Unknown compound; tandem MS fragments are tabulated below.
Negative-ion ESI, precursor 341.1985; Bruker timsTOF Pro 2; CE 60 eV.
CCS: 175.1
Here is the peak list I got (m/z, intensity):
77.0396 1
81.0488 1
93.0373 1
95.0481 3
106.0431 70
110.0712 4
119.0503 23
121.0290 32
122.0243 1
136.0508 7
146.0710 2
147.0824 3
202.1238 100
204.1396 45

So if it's [M-H]-, the molecule itself is 341.1985 + 1.0073 = 342.2058 Da.
Of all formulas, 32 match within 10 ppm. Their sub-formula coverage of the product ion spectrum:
C19H26N4O2 +0.6 ppm, 99%
C12H26N10S -1.4 ppm, 100%
C16H27FN4O3 -2.8 ppm, 100%
C12H23FN10O +5.1 ppm, 100%
Although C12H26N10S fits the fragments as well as C19H26N4O2 does, the formula is C19H26N4O2 (+0.6 ppm, RDBE 9).
Assigned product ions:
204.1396 C13H18NO-, loss of C6H7N3O
202.1238 C13H16NO-, loss of C6H9N3O
136.0508 C6H6N3O-, loss of C13H19NO
119.0503 C8H7O-, loss of C11H18N4O
110.0712 C5H8N3-, loss of C14H17NO2
Likely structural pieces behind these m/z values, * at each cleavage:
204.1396 *N1CCC(CCc2ccc(O)cc2)CC1
202.1238 *N1CCC(CCc2ccc(O)cc2)CC1
136.0508 *C(=O)Nc1cc(C)nn1C
119.0503 *CCc1ccc(O)cc1
All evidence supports C19H26N4O2 with the connectivity Cc1cc(NC(=O)N2CCC(CCc3ccc(O)cc3)CC2)n(C)n1.
